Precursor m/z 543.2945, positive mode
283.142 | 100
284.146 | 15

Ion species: [2M+Na]+
neutral_monoisotopic_mass: 260.1525
Which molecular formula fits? C15H20N2O2
MS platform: Bruker timsTOF Pro 2
Which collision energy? 40 eV
CCS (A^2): 237.9
